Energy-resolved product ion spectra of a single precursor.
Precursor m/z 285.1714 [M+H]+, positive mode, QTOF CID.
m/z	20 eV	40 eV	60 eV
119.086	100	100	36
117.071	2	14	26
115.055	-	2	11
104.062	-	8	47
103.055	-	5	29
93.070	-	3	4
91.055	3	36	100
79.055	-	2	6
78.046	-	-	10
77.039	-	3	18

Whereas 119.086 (C9H11+) is the most intense fragment under gentle conditions, 91.055 (C7H7+) prevails under harsh ones.
- Major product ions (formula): 119.086 C9H11+; 117.071 C9H9+; 115.055 C9H7+; 104.062 C8H8+; 103.055 C8H7+; 91.055 C7H7+; 78.046 C6H6+; 77.039 C6H5+
- Which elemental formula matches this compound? C16H20N4O
- Any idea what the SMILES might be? O=C(c1n[nH]nc1C)N(Cc1ccc(CC)cc1)C1CC1
- Identify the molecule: N-cyclopropyl-N-[(4-ethylphenyl)methyl]-5-methyl-2H-1,2,3-triazole-4-carboxamide
